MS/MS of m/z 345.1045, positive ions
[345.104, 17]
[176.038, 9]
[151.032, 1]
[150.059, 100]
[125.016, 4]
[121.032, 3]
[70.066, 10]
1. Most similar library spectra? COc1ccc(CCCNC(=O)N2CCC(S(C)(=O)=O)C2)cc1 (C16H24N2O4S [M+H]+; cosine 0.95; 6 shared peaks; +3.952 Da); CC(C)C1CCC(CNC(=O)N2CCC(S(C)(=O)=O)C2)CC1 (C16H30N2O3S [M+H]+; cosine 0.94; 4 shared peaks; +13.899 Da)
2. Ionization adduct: [M+H]+
3. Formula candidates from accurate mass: C8H12F4N8O3 (+1.1 ppm), C15H21ClN2O3S (+3.1 ppm), C21H13FN2O2 (+3.2 ppm), C13H14F6N2O2 (+3.7 ppm), C11H20O12 (+5.1 ppm); 93 CHNOPSFCl formulas within 10 ppm
4. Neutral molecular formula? C15H21ClN2O3S
5. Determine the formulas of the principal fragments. 176.038 C6H10NO3S+; 150.059 C5H12NO2S+; 70.066 C4H8N+
6. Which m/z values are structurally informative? 125.016 = chlorobenzyl, 70.066 = pyrrolinium (proline/pyrrolidine immonium)
7. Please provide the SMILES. CS(=O)(=O)C1CCN(C(=O)NCCCc2ccc(Cl)cc2)C1
8. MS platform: Bruker timsTOF Pro 2
9. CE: 20/40/60 eV combined
10. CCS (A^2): 172.7
